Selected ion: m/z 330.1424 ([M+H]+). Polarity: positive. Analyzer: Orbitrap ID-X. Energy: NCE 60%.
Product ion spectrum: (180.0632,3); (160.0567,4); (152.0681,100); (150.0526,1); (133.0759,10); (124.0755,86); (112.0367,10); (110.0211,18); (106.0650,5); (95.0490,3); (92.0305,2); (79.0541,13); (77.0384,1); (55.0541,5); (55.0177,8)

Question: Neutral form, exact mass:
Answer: 329.1351
Question: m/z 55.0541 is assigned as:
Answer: C4H7+
Question: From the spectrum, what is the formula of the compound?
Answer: C15H18F3N3O2
Question: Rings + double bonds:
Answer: 7
Question: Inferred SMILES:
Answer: CCc1ccnc(C(=O)NC2CCCN(CC(F)(F)F)C2=O)c1
